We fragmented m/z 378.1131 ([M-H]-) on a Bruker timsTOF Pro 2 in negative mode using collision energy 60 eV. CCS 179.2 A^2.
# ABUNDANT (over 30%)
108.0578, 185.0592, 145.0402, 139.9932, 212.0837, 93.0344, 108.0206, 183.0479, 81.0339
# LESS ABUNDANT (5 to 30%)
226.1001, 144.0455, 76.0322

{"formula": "C17H21N3O5S", "smiles": "CC(C)S(=O)(=O)c1ccc(C(=O)Nc2ccn(C(C)(C)C(=O)O)n2)cc1"}
